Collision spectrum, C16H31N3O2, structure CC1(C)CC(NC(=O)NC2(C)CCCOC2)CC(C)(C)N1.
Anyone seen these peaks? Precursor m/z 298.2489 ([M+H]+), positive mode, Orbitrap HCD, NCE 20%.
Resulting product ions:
58.0650 : 26
84.0806 : 2
116.1068 : 3
140.1433 : 4
157.1697 : 17
183.1490 : 22
298.2487 : 100
